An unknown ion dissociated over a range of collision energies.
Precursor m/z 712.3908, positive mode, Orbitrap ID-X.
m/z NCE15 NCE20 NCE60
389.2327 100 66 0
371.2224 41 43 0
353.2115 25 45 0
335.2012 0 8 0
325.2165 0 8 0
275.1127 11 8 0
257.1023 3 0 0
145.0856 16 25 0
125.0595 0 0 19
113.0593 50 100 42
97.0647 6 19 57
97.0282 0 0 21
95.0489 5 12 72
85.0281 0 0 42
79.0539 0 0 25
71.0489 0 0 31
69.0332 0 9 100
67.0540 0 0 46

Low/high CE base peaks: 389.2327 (C23H33O5+) / 69.0332 (C4H5O+).
1. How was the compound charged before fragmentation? [M+NH4]+
2. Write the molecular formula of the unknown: C36H54O13
3. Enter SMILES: COC1CC(OC2CCC3(C=O)C(CCC4C3CCC3(C)C(C5=CC(=O)OC5)CCC43O)C2)OC(C)C1OC1OC(CO)C(O)C(O)C1O
4. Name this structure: Boivinide c
